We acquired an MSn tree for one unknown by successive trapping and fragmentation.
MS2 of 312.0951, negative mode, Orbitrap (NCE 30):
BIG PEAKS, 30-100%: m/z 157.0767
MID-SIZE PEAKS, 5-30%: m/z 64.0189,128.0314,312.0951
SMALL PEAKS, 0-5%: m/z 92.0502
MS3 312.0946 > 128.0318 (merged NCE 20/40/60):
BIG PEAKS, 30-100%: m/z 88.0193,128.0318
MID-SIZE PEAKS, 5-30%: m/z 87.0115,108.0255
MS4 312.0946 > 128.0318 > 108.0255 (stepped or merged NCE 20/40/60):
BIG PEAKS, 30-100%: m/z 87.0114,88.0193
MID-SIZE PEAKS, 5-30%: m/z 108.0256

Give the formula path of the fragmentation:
C17H12F2N3O- -(C11H8N2O)-> C6H4F2N- -(FH)-> C6H3FN-
adduct	[M-H]-
formula	C17H13F2N3O
smiles	Cc1c(C(=O)Nc2cc(F)cc(F)c2)cnn1-c1ccccc1
